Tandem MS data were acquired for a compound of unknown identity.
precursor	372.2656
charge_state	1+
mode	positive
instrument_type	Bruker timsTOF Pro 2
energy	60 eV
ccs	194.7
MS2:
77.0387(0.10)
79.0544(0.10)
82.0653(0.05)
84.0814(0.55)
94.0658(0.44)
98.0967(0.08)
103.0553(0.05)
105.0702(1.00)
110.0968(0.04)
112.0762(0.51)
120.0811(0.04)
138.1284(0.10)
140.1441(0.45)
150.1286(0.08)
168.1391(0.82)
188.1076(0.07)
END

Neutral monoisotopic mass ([M+H]+): 372.2656 - 1.0073 = 371.2583 Da
A 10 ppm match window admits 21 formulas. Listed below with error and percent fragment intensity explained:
C19H34FN3O3 -0.3 ppm, 97%
C22H33N3O2 +2.8 ppm, 100%
C15H30FN9O +7.0 ppm, 98%
Tied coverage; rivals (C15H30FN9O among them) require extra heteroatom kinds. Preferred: C22H33N3O2, +2.8 ppm, RDBE 8.
Going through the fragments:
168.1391 C10H18NO+, loss of C12H16N2O
140.1441 C9H18N+, loss of C13H16N2O2
138.1284 C9H16N+, loss of C13H18N2O2
112.0762 C6H10NO+, loss of C16H24N2O
105.0702 C8H9+, loss of C14H25N3O2
94.0658 C6H8N+, loss of C16H26N2O2
84.0814 C5H10N+, loss of C17H24N2O2; tetrahydropyridinium (piperidine type)
79.0544 C6H7+, loss of C16H27N3O2
77.0387 C6H5+, loss of C16H29N3O2; phenyl
Output: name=1-(2-methylpropyl)-N-({2-[(2-oxopyrrolidin-1-yl)methyl]phenyl}methyl)piperidine-4-carboxamide; formula=C22H33N3O2; smiles=CC(C)CN1CCC(C(=O)NCc2ccccc2CN2CCCC2=O)CC1
